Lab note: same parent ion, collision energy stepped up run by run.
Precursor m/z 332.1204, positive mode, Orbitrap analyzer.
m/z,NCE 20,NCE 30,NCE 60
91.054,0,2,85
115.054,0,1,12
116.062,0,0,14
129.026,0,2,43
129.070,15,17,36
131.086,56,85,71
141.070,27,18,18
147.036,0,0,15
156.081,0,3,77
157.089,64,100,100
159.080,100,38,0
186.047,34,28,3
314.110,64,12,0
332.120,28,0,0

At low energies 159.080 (C11H11O+) dominates the spectrum; 157.089 (C11H11N+) does so at high energies.
- State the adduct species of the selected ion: [M+H]+
- Write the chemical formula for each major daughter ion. 314.110 C17H14F2N3O+, 186.047 C7H6F2N3O+, 159.080 C11H11O+, 157.089 C11H11N+, 156.081 C11H10N+, 141.070 C11H9+, 131.086 C10H11+, 129.070 C10H9+
- Chemical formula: C17H15F2N3O2
- Please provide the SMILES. O=C(c1cc(C(F)F)ncn1)N1CCC2(C1)OCc1ccccc12
